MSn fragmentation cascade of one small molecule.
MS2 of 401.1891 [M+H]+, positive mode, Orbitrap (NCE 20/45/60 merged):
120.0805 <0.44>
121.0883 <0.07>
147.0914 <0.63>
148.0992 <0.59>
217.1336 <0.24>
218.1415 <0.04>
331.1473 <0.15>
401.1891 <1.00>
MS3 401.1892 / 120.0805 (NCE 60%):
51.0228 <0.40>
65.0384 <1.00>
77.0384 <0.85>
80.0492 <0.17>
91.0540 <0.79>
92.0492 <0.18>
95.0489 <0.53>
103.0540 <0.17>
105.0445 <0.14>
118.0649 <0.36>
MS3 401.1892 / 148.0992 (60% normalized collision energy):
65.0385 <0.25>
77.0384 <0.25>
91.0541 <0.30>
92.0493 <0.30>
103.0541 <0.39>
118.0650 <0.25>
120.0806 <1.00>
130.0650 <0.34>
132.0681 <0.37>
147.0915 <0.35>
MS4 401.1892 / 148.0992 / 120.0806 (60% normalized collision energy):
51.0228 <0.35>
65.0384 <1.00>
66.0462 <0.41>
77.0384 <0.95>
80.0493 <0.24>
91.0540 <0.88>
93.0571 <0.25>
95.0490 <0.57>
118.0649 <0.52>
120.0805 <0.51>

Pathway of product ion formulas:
C22H29N2O3S+, minus C14H19NO3S gives C8H10N+
C22H29N2O3S+, minus C13H17O3S gives C9H12N2+, minus CH2N gives C8H10N+
FORMULA: C22H28N2O3S
SMILES: N(c1ccc2c(c1)N(C(=O)C(C)C)CCC2)S(=O)(=O)c1cc(C)c(C)cc1C
